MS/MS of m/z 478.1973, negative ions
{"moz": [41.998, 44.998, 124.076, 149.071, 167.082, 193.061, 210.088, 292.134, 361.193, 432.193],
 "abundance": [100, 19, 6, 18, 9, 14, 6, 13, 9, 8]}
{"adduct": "[M+HCOO]-", "formula": "C25H27N3O4", "diagnostic_ions": "41.998 = cyanate", "rdbe": "14", "smiles": "CC1Cc2cc(-c3ccc(CNC(=O)C4CCC5(CC4)NC(=O)NC5=O)cc3)ccc2O1", "instrument": "Orbitrap ID-X", "collision_energy": "NCE 60"}
